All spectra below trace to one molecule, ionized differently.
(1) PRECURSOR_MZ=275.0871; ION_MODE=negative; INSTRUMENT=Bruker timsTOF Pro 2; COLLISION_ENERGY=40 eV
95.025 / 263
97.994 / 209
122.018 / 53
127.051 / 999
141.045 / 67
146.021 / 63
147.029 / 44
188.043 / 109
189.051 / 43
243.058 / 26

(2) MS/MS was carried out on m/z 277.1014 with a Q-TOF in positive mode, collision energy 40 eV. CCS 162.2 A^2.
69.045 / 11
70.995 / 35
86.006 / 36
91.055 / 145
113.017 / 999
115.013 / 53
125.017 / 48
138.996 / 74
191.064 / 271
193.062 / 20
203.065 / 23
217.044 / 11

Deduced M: 276.0944 from 275.0871 as [M-H]-; 276.0941 from 277.1014 as [M+H]+.
What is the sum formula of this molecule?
C14H16N2O2S
Assigned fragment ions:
from the [M+H]+ precursor, 191.064 C10H11N2S+, 138.996 C5H3N2OS+, 125.017 C5H5N2S+, 113.017 C4H5N2S+, 91.055 C7H7+
Output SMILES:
COCCC(=O)Nc1nc(Cc2ccccc2)cs1
